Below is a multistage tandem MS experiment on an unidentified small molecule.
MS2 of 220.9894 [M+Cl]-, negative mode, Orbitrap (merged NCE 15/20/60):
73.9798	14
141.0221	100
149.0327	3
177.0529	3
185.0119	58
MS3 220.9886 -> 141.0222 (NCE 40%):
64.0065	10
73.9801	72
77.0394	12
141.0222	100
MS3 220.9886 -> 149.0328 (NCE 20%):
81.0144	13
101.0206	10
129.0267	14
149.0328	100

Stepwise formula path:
C7H7Cl2N2O2- -(CHClO2)-> C6H6ClN2-
Formula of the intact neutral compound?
C7H7ClN2O2
Elucidated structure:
C1CC1c1[nH]nc(C(=O)O)c1Cl
